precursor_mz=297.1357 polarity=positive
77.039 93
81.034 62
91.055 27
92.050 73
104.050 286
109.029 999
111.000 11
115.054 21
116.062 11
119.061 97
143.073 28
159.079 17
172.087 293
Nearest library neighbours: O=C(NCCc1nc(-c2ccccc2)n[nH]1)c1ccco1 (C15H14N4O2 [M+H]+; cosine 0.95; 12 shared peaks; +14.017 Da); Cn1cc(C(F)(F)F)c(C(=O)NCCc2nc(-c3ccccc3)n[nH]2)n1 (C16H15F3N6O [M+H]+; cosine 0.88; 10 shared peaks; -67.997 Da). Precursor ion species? [M+H]+. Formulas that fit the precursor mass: C16H16N4O2 (+3.7 ppm), C8H17F5N4O2 (+4.2 ppm), C11H16F4N4O (+8.1 ppm); 30 CHNOPSFCl formulas within 10 ppm. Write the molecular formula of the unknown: C16H16N4O2. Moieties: amide; benzene ring; furan. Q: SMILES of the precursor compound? Cc1ccoc1C(=O)NCCc1nc(-c2ccccc2)n[nH]1. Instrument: Bruker timsTOF Pro 2. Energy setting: 60 eV. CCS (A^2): 168.7.
